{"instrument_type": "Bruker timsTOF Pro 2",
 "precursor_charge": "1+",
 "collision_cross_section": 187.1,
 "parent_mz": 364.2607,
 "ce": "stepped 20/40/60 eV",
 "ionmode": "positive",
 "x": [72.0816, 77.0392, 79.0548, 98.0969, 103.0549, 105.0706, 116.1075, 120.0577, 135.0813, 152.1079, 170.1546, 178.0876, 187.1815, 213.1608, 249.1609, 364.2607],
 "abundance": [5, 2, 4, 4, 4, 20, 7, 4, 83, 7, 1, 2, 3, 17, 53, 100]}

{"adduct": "[M+H]+", "neutral_mass": "363.2522", "precursor_ion": "C20H34N3O3+", "fragments": "249.1609 C14H21N2O2+, 213.1608 C11H21N2O2+, 152.1079 C9H14NO+, 135.0813 C9H11O+, 116.1075 C6H14NO+, 105.0706 C8H9+, 103.0549 C8H7+, 72.0816 C4H10N+", "diagnostic_ions": "77.0392 = phenyl", "formula": "C20H33N3O3", "rdbe": "6", "groups": "methoxy; tertiary amine; urea; benzene ring; morpholine", "smiles": "COc1ccccc1CCNC(=O)NCC(C)(C)N1CC(C)OC(C)C1"}
